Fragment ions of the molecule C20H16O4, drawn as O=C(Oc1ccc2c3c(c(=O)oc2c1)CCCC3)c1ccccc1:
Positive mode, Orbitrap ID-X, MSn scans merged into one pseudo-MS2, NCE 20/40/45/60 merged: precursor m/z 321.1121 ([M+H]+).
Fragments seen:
	50.0151; 3
	51.0229; 88
	53.0385; 6 C4H5+
	77.0384; 81 C6H5+
	95.0489; 49 C6H7O+
	105.0332; 100 C7H5O+
	321.1120; 88 C20H17O4+
